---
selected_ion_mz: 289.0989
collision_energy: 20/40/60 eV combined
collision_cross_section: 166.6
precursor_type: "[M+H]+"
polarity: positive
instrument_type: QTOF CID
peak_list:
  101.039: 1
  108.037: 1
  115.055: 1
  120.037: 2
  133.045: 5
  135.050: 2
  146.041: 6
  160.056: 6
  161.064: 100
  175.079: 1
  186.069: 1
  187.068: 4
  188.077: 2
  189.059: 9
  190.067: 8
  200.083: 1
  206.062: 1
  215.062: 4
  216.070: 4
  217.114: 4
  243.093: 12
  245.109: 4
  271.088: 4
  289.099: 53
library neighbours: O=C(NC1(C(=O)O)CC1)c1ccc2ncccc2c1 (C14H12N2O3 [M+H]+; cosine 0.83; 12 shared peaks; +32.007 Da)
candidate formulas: C15H13FN2O3 (+2.1 ppm), C13H18FO4P (-3.6 ppm), C13H10F2N6 (-6.5 ppm); 47 CHNOPSFCl formulas within 10 ppm
formula: C15H13FN2O3
precursor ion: C15H14FN2O3+
fragments: 243.093 C14H12FN2O+, 189.059 C11H8FNO+, 161.064 C10H8FN+
smiles: Cc1cc(C(=O)NC2(C(=O)O)CC2)c2ccc(F)cc2n1
